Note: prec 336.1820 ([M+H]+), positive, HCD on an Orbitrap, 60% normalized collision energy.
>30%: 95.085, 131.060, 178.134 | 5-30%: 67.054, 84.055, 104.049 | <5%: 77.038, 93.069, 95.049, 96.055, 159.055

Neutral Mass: 335.1746
Precursor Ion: C19H22N5O+
Fragments: 178.134 C10H16N3+, 159.055 C9H7N2O+, 131.060 C8H7N2+, 95.085 C7H11+, 84.055 C3H6N3+, 67.054 C5H7+
Formula: C19H21N5O
Rdbe: 12
Groups: amide, benzene ring, pyrazole
Smiles: O=C(Cc1[nH]nc2ccccc12)Nc1cc(C2CC3CCC2C3)[nH]n1
